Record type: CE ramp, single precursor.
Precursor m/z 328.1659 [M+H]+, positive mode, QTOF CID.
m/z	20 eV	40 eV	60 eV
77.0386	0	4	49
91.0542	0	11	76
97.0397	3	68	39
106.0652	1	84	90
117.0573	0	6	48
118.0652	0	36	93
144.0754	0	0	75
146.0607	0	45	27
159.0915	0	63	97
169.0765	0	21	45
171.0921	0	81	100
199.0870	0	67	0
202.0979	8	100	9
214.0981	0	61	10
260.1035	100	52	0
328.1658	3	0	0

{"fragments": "260.1035 C13H14N3O3+; 214.0981 C12H12N3O+; 202.0979 C11H12N3O+; 169.0765 C11H9N2+; 159.0915 C10H11N2+; 146.0607 C9H8NO+; 118.0652 C8H8N+; 117.0573 C8H7N+", "formula": "C18H21N3O3", "smiles": "Cc1cc(Oc2ncccn2)ccc1NC(=O)COC1CCCC1"}
